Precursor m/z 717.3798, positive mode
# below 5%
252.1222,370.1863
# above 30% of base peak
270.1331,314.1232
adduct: [2M+Na]+
formula: C17H25N5O3
fragments: 314.1232 C13H17N5NaO3+
smiles: C(=O)(NCC(C)(C)NC(=O)Cn1nnc2ccccc21)OC(C)(C)C
instrument: Bruker timsTOF Pro 2
collision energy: 60 eV
ccs: 262.1
